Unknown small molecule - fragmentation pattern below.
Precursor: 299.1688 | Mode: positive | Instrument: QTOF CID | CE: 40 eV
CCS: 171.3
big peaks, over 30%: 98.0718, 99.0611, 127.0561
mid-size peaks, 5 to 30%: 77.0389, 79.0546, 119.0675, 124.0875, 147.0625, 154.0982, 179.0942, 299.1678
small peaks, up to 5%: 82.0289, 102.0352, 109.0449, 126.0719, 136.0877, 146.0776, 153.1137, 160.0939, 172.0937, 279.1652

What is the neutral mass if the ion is [M+H]+? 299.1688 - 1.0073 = 298.1615 Da.
Mass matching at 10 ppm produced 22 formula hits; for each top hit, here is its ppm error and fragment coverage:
C14H20F2N4O +3.4 ppm, 100%
C17H19FN4 +7.2 ppm, 86%
C7H17F3N10 +8.5 ppm, 96%
Under C14H20F2N4O, m/z 279.1652 reads as C14H20FN4O+; under C7H17F3N10 it has no valid formula.
Formula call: C14H20F2N4O | +3.4 ppm | RDBE 6
Fragment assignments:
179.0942 C8H11N4O+, loss of C6H10F2
147.0625 C7H9F2O+, loss of C7H12N4
127.0561 C7H8FO+, loss of C7H13FN4
119.0675 C6H9F2+, loss of C8H12N4O
99.0611 C6H8F+, loss of C8H13FN4O
98.0718 C4H8N3+, loss of C10H13F2NO
79.0546 C6H7+, loss of C8H14F2N4O
The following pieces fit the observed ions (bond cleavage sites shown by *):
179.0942 *C(=O)N1CC(n2nc(C)nc2C)C1
147.0625 *C(=O)C1CCCCC1(F)F
119.0675 *C1CCCCC1(F)F
98.0718 *n1nc(C)nc1C
Confirmed: Cc1nc(C)n(C2CN(C(=O)C3CCCCC3(F)F)C2)n1 (C14H20F2N4O).
The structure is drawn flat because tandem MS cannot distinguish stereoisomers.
